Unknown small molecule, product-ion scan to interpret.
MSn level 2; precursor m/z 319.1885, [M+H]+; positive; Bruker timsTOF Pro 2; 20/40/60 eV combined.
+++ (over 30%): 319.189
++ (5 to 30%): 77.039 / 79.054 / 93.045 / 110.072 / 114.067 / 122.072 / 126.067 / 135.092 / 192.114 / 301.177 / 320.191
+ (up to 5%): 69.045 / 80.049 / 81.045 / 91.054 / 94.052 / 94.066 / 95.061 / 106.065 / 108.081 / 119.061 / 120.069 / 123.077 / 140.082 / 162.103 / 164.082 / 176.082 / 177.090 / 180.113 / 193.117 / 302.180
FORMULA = C15H22N6O2
SMILES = Cc1nccc(NCC2CC(c3nn(C)c(=O)n3C)CC2O)n1
